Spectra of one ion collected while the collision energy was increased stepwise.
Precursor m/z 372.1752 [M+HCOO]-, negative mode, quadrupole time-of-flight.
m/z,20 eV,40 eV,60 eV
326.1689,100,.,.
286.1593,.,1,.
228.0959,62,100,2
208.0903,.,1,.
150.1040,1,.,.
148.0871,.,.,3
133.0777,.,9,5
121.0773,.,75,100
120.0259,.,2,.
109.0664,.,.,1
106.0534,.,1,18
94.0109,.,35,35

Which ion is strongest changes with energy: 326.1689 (C16H22F2N3O2-) at the low end, 121.0773 (C7H9N2-) at the high end.
Q: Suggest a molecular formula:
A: C16H23F2N3O2
Q: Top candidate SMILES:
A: O=C(N1CCC(c2ccn[nH]2)CC1)C(F)(F)C1(O)CCCCC1
Q: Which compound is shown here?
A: 2,2-difluoro-2-(1-hydroxycyclohexyl)-1-[4-(1H-pyrazol-5-yl)piperidin-1-yl]ethan-1-one
